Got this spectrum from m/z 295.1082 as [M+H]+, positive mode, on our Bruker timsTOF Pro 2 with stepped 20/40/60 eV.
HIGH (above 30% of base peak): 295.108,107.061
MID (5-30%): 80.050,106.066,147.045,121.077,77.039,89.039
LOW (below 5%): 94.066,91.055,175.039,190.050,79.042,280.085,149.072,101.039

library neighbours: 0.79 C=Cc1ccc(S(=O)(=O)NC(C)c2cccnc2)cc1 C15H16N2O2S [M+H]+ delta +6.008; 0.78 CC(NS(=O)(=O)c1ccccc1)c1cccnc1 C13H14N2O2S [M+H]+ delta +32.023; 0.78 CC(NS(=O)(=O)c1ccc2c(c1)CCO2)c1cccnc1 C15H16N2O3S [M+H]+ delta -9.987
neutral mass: 294.1004
candidate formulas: C10H14N8OS (-0.7 ppm), C17H14N2O3 (+1.6 ppm), C9H18N4O5S (+3.9 ppm), C11H19ClN2O5 (+9.1 ppm); 40 CHNOPSFCl formulas within 10 ppm
formula: C17H14N2O3
precursor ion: C17H15N2O3+
diagnostic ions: 77.039 = phenyl
groups: amide; benzene ring; pyridine
smiles: CC(NC(=O)c1cc(=O)c2ccccc2o1)c1ccncc1
